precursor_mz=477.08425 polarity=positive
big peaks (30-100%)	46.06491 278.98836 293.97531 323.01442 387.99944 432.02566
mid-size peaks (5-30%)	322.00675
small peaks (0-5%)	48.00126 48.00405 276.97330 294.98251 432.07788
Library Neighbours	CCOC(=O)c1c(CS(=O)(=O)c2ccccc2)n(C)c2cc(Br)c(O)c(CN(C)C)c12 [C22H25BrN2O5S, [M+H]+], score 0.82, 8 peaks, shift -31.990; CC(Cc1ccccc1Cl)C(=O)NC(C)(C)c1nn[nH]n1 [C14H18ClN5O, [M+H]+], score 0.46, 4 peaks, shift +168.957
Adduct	[M+H]+
Formula	C22H25BrN2O3S
Precursor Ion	C22H26BrN2O3S+
Fragments	432.02566 C20H19BrNO3S+; 387.99944 C18H15BrNO2S+; 322.00675 C14H13BrNO3+; 293.97531 C12H9BrNO3+; 46.06491 C2H8N+
Class	Organoheterocyclic compounds > Indoles and derivatives > Indolecarboxylic acids and derivatives
Smiles	CCOC(=O)c1c(CSc2ccccc2)n(C)c2cc(Br)c(O)c(CN(C)C)c12
Name	Arbidol
Instrument	Orbitrap ID-X
Collision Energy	NCE 30
